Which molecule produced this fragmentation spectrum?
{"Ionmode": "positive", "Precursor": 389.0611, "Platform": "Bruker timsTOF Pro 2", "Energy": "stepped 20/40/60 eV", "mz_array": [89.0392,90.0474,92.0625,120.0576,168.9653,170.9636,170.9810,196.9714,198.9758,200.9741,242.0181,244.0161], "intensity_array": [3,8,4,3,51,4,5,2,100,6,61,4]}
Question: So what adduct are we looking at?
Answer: [M+H]+
Question: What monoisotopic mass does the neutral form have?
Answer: 388.0535
Question: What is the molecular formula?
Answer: C17H17BrN4O2
Question: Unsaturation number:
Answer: 11
Question: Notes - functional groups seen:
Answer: methoxy, tertiary amine, benzene ring, pyridine, aryl bromide
Question: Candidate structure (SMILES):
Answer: COc1ccc(Br)cc1CN(C)Cc1nc(-c2ccccn2)no1
